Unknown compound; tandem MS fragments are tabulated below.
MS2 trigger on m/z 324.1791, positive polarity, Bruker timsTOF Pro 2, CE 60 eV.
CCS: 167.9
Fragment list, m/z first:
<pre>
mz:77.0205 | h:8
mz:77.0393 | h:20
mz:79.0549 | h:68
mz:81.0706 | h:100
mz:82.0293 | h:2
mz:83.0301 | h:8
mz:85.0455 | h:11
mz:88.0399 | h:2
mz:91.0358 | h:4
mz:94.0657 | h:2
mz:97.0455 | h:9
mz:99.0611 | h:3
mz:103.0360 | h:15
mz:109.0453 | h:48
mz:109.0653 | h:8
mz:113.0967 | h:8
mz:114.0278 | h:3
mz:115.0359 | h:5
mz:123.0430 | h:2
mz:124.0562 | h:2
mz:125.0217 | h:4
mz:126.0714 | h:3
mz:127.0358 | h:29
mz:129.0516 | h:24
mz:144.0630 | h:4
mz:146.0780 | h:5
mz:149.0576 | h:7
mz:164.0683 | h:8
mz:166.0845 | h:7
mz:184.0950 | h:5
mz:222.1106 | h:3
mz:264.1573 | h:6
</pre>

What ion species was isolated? [M+H]+. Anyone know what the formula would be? C15H24F3NO3. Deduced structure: COC1(C(=O)N2CCCC(O)(C(F)(F)F)CC2)CCCCC1.
